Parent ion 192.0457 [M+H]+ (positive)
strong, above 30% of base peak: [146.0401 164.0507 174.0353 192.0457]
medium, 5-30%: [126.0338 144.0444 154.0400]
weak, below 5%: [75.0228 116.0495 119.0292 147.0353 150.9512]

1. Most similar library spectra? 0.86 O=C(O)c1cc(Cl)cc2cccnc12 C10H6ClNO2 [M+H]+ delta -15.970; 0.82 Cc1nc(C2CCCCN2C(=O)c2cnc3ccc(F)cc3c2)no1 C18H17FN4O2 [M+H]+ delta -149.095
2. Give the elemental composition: C10H6FNO2
3. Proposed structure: O=C(O)c1cc(F)cc2cccnc12
4. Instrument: Orbitrap ID-X
5. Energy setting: merged NCE 20/45/60
